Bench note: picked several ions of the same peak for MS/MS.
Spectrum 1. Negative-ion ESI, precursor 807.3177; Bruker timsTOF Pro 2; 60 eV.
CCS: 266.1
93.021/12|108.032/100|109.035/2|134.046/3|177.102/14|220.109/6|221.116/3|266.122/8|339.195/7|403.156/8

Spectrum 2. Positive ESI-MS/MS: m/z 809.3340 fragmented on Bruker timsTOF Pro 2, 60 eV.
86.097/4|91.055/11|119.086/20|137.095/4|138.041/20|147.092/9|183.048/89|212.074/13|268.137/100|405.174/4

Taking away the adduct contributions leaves 404.1625 from 807.3177 as [2M-H]-; 404.1634 from 809.3340 as [2M+H]+.
What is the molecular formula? C18H24N6O3S. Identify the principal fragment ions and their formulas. from the [2M-H]- precursor, 266.122 C14H20NO2S-; 108.032 C3H2N5-. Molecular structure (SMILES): CC(C)CC(NS(=O)(=O)c1ccc(C(C)C)cc1)c1nc(-c2nnc[nH]2)no1.
